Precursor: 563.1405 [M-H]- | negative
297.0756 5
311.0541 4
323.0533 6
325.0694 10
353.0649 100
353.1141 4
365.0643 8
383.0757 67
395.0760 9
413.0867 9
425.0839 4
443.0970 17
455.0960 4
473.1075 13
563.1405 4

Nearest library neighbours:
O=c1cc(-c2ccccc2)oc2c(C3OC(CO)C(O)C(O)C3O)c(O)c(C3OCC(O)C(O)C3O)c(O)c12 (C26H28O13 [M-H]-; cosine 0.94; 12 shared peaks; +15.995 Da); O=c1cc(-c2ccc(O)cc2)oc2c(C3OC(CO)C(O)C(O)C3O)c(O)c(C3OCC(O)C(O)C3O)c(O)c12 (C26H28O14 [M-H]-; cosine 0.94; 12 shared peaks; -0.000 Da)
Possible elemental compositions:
C26H28O14 (-0.2 ppm), C36H21FN2O4 (-1.3 ppm), C15H31ClF2N4O14 (-2.8 ppm); 391 CHNOPSFCl formulas within 5 ppm
Molecular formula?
C26H28O14
Deduce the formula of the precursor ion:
C26H27O14-
Total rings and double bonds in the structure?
13
What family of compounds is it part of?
Phenylpropanoids and polyketides > Flavonoids > Flavonoid glycosides
What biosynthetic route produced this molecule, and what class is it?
Shikimates and Phenylpropanoids; Flavonoids; Flavones
Canonical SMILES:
c12oc(-c3ccc(O)cc3)cc(=O)c1c(O)c(C1OC(CO)C(O)C(O)C1O)c(O)c2C1OCC(O)C(O)C1O
What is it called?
Schaftoside
Instrument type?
Orbitrap ID-X
CE:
45% (normalized)
